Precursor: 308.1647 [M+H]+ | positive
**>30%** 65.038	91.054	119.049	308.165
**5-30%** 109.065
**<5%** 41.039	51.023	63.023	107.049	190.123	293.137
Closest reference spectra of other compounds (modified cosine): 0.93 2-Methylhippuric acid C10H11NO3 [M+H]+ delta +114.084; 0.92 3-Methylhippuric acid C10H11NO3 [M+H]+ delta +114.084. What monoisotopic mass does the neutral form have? 307.1572. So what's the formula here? C20H21NO2. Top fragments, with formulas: 119.049 C8H7O+; 91.054 C7H7+; 65.038 C5H5+. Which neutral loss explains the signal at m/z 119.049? C12H15NO. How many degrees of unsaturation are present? 11. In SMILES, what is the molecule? CC1=CC(C)(C)Nc2ccc(OC(=O)c3cccc(C)c3)cc21. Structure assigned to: 2,2,4-trimethyl-1,2-dihydro-6-quinolinyl 3-methylbenzoate. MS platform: Orbitrap ID-X, MSn scans merged into one pseudo-MS2. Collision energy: merged NCE 20/30/40/60.
